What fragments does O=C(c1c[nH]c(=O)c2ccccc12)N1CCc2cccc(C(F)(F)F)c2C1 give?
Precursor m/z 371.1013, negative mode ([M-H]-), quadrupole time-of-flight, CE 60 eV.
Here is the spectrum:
tall (30-100%): m/z 143.0371 [C9H5NO-] / 144.0449 [C9H6NO-]
medium (5-30%): m/z 145.0272 [C7H4F3-] / 153.0516 [C9H7F2-] / 169.0408 [C10H5N2O-] / 171.0425 [C9H6F3-] / 172.0416 [C10H6NO2-]
short (0-5%): m/z 116.0493 [C8H6N-] / 199.0536
